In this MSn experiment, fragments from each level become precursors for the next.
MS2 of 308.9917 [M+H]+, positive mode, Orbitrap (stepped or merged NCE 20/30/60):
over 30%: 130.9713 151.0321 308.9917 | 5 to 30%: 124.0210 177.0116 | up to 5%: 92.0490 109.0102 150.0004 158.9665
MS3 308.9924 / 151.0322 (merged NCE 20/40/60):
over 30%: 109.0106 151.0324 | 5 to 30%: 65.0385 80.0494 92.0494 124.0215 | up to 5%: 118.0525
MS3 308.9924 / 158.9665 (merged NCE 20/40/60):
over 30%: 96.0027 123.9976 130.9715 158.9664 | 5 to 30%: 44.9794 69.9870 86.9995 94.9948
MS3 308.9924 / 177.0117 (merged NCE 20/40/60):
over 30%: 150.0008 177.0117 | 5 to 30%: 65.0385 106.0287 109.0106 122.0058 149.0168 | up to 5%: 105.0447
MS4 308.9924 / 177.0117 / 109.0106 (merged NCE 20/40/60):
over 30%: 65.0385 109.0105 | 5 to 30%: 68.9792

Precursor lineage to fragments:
C13H10ClN2OS2+, minus C6H3ClOS gives C7H7N2S+
C13H10ClN2OS2+, minus C7H6N2S gives C6H4ClOS+
C13H10ClN2OS2+, minus C5H5ClS gives C8H5N2OS+, minus C2N2O gives C6H5S+
{"formula": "C13H9ClN2OS2", "smiles": "O=C(Cc1ccc(Cl)s1)Nc1nc2ccccc2s1"}
